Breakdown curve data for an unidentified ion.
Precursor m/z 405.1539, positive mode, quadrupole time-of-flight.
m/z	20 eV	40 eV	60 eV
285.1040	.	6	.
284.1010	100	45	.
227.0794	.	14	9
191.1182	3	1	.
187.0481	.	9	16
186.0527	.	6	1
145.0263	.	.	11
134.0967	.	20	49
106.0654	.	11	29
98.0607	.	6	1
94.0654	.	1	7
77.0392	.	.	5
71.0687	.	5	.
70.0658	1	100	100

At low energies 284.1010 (C13H13F3N3O+) dominates the spectrum; 70.0658 (C4H8N+) does so at high energies.
Which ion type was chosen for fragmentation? [M+H]+. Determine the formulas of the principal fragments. 284.1010 C13H13F3N3O+, 187.0481 C8H6F3N2+, 145.0263 C7H4F3+, 134.0967 C9H12N+, 70.0658 C4H8N+. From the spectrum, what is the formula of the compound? C20H19F3N4O2. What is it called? 2-methyl-N-phenyl-2-[({3-[3-(trifluoromethyl)phenyl]-1,2,4-oxadiazol-5-yl}methyl)amino]propanamide. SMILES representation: CC(C)(NCc1nc(-c2cccc(C(F)(F)F)c2)no1)C(=O)Nc1ccccc1.
